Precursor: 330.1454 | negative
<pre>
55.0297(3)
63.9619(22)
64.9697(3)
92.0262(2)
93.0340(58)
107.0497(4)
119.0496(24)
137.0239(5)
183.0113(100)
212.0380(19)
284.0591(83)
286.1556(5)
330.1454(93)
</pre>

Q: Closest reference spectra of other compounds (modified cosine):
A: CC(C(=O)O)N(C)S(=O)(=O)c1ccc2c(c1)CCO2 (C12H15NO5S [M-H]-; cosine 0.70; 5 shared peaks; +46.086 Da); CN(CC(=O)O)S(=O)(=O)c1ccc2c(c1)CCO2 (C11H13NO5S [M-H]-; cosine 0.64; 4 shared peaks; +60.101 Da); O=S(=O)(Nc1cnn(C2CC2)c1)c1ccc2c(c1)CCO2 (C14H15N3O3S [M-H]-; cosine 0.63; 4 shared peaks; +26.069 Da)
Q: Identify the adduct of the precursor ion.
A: [M-H]-
Q: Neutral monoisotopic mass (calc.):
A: 331.1532
Q: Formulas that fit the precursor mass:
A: C9H25N5O6S (+0.4 ppm), C17H21N3O4 (-1.6 ppm), C10H21N9O2S (-3.7 ppm), C11H27Cl2N5O2 (-4.5 ppm); 20 CHNOPSFCl formulas within 5 ppm
Q: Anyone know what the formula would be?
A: C17H21N3O4
Q: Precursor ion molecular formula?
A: C17H20N3O4-
Q: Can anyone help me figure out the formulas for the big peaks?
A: 286.1556 C16H20N3O2-, 137.0239 C7H5O3-, 119.0496 C8H7O-, 107.0497 C7H7O-, 93.0340 C6H5O-
Q: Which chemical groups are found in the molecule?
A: carboxylic acid; tertiary amine; benzene ring; piperidine
Q: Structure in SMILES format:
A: Cc1noc(C2CCCN(CCOc3cccc(C(=O)O)c3)C2)n1
Q: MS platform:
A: Orbitrap ID-X
Q: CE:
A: stepped or merged NCE 20/30/60
